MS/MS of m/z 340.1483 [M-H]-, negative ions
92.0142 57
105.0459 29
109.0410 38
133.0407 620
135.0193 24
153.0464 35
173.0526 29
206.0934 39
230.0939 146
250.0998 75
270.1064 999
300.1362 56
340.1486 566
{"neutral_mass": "341.1551", "formula": "C16H21F2N3O3", "rdbe": "7", "smiles": "CCCC(=O)N1CCCC1C(=O)Nc1cccc(OCC(F)F)n1", "instrument": "Bruker timsTOF Pro 2", "collision_energy": "20/40/60 eV combined", "ccs": "181.0"}
